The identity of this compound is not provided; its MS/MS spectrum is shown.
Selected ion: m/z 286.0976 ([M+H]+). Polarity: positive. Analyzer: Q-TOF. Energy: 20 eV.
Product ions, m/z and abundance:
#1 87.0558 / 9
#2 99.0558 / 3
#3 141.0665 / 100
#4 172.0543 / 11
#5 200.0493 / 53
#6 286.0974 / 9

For [M+H]+ the neutral molecule weighs 286.0976 - 1.0073 = 285.0903.
Elemental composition C10H15N5O3S (+2.7 ppm, RDBE 6), picked from 31 formulas within 10 ppm.
Fragment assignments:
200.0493 C7H10N3O2S+, loss of C3H6N2O
172.0543 C6H10N3OS+, loss of C4H6N2O2
141.0665 C6H9N2O2+, loss of C4H7N3OS
99.0558 C4H7N2O+, loss of C6H9N3O2S
87.0558 C3H7N2O+, loss of C7H9N3O2S
Fragment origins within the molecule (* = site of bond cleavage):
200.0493 *C(=O)C(C)Sc1n[nH]c(=O)n1CC
172.0543 *C(C)Sc1n[nH]c(=O)n1CC
141.0665 *C(C)C(=O)N1CCNC1=O
87.0558 *N1CCNC1=O
Our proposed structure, CCn1c(SC(C)C(=O)N2CCNC2=O)n[nH]c1=O, matches the formula C10H15N5O3S.
